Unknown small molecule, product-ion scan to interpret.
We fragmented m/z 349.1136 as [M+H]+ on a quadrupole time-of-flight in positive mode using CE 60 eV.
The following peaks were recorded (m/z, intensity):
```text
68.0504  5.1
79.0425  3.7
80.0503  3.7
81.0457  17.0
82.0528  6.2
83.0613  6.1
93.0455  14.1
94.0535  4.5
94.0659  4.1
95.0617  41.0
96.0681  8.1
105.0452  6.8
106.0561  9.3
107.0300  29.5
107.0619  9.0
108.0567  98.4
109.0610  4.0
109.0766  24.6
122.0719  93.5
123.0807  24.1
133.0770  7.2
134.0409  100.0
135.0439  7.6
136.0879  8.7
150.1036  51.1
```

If [M+H]+ is correct, the neutral compound is 349.1136 - 1.0073 = 348.1063 Da.
Mass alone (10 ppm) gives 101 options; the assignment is C16H17FN4O2S, error +2.0 ppm, RDBE 10.
Can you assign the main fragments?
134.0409 C8H5FN+, loss of C8H13N3O2S
107.0300 C7H4F+, loss of C9H14N4O2S
105.0452 C6H5N2+, loss of C10H13FN2O2S
83.0613 C4H7N2+, loss of C12H11FN2O2S
68.0504 C4H6N+, loss of C12H12FN3O2S
The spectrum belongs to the C16H17FN4O2S compound Cn1cc(C2CCCN2S(=O)(=O)Cc2cc(C#N)ccc2F)cn1.
